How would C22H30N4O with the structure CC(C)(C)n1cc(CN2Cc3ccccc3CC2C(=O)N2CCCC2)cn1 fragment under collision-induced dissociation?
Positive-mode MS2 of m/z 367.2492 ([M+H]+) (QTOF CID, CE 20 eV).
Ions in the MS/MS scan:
strong (>30%): 137.108 [C8H13N2+] 367.250 [C22H31N4O+]
medium (5-30%): 229.134 [C14H17N2O+] 81.046 [C4H5N2+] 243.150 [C15H19N2O+] 268.181 [C17H22N3+]
